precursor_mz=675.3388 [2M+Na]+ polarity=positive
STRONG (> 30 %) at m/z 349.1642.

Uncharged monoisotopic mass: 326.1743. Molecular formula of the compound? C18H22N4O2. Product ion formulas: 349.1642 C18H22N4NaO2+. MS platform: Bruker timsTOF Pro 2. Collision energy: 40 eV. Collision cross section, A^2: 251.6.
